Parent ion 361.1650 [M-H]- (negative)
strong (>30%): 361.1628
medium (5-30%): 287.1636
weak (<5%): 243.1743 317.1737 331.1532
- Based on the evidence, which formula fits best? C20H26O6
- Can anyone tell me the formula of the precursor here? C20H25O6-
- Top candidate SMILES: CC1CCC23COC(=O)C2=CC(O)CC3C1(C)CCC1=CC(O)OC1=O
- Instrument: Orbitrap ID-X
- Collision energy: NCE 20
